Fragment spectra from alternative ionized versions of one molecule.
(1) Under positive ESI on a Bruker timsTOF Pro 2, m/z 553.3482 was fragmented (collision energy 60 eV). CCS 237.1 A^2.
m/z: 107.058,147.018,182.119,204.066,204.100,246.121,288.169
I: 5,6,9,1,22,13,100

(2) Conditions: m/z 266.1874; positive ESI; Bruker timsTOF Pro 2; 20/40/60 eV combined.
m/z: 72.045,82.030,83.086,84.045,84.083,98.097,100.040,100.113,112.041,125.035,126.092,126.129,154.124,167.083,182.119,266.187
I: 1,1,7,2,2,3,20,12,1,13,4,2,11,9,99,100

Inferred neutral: 265.1795 from 553.3482 as [2M+Na]+; 265.1801 from 266.1874 as [M+H]+
FORMULA	C14H23N3O2
FRAGMENTS	from the [M+H]+ precursor, 167.083 C8H11N2O2+; 154.124 C9H16NO+; 125.035 C5H5N2O2+; 100.113 C6H14N+; 83.086 C6H11+
SMILES	CC(C)c1noc(CCC(=O)N2CCC(C)(C)C2)n1
